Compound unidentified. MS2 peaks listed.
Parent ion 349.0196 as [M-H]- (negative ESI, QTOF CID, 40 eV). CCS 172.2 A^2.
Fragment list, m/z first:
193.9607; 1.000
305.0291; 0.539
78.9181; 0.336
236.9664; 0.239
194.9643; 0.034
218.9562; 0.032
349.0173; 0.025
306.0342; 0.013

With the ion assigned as [M-H]-, the free molecule has mass 349.0196 + 1.0073 = 350.0269.
Allowing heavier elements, C15H15BrN2O3 fits at +0.8 ppm (RDBE 9).
Formulas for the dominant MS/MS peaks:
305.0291 C14H14BrN2O-, loss of carbon dioxide (CO2)
236.9664 C9H6BrN2O-, loss of C6H8O2
218.9562 C9H4BrN2-, loss of C6H10O3
193.9607 C8H5BrN-, loss of C7H9NO3
78.9181 Br-, loss of C15H14N2O3; bromide
Solution: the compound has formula C15H15BrN2O3 and SMILES O=C(O)C1CCCN(C(=O)c2cc3ccc(Br)cc3[nH]2)C1.
